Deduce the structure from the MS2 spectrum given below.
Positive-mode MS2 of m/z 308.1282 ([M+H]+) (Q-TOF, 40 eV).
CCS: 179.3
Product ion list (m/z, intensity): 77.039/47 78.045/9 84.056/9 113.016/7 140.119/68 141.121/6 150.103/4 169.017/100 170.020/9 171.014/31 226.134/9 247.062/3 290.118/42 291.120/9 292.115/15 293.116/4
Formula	C14H18ClN5O
Smiles	CCCCc1cc(NC(=O)c2[nH]nc(C3CC3)c2Cl)[nH]n1
Name	N-(3-butyl-1H-pyrazol-5-yl)-4-chloro-3-cyclopropyl-1H-pyrazole-5-carboxamide
